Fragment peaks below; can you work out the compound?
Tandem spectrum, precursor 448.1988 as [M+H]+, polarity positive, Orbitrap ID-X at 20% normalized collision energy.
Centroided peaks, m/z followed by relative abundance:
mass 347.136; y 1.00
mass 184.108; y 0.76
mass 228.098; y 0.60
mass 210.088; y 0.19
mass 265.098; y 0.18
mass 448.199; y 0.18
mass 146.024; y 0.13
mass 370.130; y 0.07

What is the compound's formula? C24H25N5O4
Best-matching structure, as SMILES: CN1C(=O)NC2(CCN(C(=O)Nc3cccc(C(=O)N4CCc5ccccc54)c3)CC2)C1=O
